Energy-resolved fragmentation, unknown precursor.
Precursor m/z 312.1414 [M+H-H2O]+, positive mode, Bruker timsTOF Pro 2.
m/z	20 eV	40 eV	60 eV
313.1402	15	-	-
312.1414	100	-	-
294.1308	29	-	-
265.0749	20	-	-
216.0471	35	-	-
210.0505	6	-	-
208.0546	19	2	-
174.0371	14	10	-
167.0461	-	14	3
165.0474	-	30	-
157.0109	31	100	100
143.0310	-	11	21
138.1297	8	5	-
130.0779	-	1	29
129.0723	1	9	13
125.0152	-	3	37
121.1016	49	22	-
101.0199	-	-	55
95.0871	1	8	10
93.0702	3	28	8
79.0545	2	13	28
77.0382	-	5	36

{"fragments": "294.1308 C16H18F2NO2+, 216.0471 C9H8F2NO3+, 174.0371 C7H6F2NO2+, 143.0310 C7H5F2O+, 121.1016 C9H13+, 101.0199 C5H3F2+, 95.0871 C7H11+, 93.0702 C7H9+", "formula": "C16H21F2NO4", "smiles": "O=C(NC(CO)C(O)C1CCCCC1)c1ccc(O)c(F)c1F", "name": "N-(1-cyclohexyl-1,3-dihydroxypropan-2-yl)-2,3-difluoro-4-hydroxybenzamide"}
